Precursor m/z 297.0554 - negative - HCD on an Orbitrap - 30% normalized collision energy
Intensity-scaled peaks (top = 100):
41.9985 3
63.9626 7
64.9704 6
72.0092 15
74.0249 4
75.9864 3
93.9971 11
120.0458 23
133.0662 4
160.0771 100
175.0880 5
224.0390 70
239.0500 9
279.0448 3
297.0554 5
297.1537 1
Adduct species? [M-H]-. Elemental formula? C12H14N2O5S. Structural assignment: C1C(S(=O)(=O)NCC(=O)O)CN1C(=O)c1ccccc1.
